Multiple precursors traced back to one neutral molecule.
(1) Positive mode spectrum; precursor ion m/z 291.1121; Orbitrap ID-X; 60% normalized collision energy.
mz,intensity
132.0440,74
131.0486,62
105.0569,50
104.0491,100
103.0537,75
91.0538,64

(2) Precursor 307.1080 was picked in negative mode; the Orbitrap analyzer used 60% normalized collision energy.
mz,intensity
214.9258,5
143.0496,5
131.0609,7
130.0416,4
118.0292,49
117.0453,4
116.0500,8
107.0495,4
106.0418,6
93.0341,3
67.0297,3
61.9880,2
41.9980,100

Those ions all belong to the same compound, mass 308.1154 from 291.1121 as [M+H-H2O]+, 308.1153 from 307.1080 as [M-H]-.
Based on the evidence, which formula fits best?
C18H16N2O3
Note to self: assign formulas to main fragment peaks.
from the [M-H]- precursor, 131.0609 C8H7N2-; 118.0292 C7H4NO-; 116.0500 C8H6N-; 106.0418 C7H6O-; 41.9980 CNO-
What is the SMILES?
C#CCOc1ccccc1C=NNC(=O)C(O)c1ccccc1
